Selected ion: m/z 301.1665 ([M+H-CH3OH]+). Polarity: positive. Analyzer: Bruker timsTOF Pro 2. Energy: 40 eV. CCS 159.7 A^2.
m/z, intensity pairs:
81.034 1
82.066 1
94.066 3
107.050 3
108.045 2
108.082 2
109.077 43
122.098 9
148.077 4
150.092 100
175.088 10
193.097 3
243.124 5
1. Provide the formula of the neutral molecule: C17H24N4O3
2. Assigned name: 2-[5-(methoxymethyl)furan-2-yl]-N-[2-(1-methyl-1H-pyrazol-5-yl)ethyl]pyrrolidine-1-carboxamide
3. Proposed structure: COCc1ccc(C2CCCN2C(=O)NCCc2ccnn2C)o1
